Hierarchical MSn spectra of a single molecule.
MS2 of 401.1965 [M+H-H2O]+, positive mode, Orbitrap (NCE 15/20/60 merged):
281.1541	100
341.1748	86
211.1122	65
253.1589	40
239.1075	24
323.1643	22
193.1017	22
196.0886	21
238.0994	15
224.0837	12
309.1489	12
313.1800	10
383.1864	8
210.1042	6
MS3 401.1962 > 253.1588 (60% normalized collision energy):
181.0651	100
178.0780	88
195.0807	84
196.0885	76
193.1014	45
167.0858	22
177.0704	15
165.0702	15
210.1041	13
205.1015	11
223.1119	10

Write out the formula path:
C23H29O6+ -(C5H8O5)-> C18H21O+
formula: C23H30O7
class: Prenol lipids / Diterpenoids
smiles: COC(=O)C1(C)CCC(=O)C2(C)c3c(O)cc(C(C)C)cc3C(O)C(OC(C)=O)C12
